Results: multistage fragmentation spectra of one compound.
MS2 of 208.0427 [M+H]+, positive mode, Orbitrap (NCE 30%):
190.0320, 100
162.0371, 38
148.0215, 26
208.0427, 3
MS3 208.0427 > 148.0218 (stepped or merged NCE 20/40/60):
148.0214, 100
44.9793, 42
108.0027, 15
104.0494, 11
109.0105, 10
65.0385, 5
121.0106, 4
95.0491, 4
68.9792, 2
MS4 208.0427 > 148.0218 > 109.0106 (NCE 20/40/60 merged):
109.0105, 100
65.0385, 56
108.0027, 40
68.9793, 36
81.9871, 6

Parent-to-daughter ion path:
C10H10NO2S+ -(C2H4O2)-> C8H6NS+ -(C2HN)-> C6H5S+
Formula	C10H9NO2S
Smiles	O=C(O)CCc1nc2ccccc2s1
